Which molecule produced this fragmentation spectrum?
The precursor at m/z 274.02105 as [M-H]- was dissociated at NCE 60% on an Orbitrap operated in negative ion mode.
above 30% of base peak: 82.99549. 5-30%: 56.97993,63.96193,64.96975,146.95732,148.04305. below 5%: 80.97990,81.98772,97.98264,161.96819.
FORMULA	C10H13NO4S2
SMILES	O=C(O)c1cc(S(=O)(=O)N2CCCCC2)cs1
